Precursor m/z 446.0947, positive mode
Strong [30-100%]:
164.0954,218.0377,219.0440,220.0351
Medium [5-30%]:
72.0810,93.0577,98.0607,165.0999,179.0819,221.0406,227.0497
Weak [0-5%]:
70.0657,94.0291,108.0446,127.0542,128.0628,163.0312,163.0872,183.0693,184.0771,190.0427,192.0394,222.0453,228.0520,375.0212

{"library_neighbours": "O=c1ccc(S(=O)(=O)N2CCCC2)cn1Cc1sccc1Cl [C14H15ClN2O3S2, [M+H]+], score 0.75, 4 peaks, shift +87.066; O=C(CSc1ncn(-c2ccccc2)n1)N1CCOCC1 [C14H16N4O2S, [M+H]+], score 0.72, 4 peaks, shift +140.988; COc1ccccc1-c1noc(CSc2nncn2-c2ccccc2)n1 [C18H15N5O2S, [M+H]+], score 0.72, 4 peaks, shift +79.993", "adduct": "[M+H]+", "neutral_mass": "445.0863", "formula": "C21H20ClN3O4S", "fragments": "218.0377 C10H8N3OS+, 98.0607 C5H8NO+, 93.0577 C6H7N+, 72.0810 C4H10N+", "smiles": "O=C(c1cc(S(=O)(=O)Nc2ccc(Oc3ccccc3Cl)cc2)c[nH]1)N1CCCC1", "instrument": "Bruker timsTOF Pro 2", "collision_energy": "40 eV", "ccs": "201.6"}
